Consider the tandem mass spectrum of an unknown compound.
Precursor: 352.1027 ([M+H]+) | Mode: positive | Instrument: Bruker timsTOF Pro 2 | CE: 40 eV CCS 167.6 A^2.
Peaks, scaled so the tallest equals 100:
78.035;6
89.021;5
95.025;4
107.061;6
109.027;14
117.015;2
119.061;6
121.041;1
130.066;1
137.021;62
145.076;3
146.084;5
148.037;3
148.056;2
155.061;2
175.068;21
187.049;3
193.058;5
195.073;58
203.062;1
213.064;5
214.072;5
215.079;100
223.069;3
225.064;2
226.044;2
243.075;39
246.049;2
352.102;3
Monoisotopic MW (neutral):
351.0943
Peak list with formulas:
215.079 C10H10F3N2+, 213.064 C10H8F3N2+, 195.073 C10H9F2N2+, 193.058 C7H8F3N2O+, 187.049 C8H6F3N2+, 109.027 C4H4F3+, 89.021 C4H3F2+
Assigned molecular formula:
C15H12F3N5O2
Structure, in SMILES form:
FC(F)(F)C1(c2nc(-c3cocn3)no2)CCN(c2ccccn2)C1
